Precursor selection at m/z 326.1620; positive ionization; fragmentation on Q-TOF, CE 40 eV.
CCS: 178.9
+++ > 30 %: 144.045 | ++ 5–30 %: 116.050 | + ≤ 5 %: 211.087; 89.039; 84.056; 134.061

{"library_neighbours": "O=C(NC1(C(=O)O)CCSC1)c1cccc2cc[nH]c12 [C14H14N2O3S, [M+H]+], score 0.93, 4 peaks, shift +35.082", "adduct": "[M+H]+", "candidate_formulas": "C17H19N5O2 (+2.6 ppm), C16H23NO6 (+6.7 ppm), C14H23N5O2S (-7.8 ppm), C10H24FN7S2 (+8.8 ppm); 31 CHNOPSFCl formulas within 10 ppm", "formula": "C17H19N5O2", "smiles": "C1C(OC)CC(c2nncn2C)N1C(=O)c1cccc2cc[nH]c12"}
